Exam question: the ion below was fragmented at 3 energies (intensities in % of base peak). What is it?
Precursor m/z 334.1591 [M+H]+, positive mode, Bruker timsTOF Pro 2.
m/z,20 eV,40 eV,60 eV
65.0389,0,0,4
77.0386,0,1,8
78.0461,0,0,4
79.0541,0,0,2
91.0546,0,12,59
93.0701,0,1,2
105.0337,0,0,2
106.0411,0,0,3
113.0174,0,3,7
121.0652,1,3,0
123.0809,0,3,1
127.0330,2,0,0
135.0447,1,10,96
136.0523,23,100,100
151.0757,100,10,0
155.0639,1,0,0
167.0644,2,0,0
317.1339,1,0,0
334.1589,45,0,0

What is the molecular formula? C17H23N3O2S
Proposed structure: COc1cccc(CNC2CCN(c3nccs3)CC2)c1OC
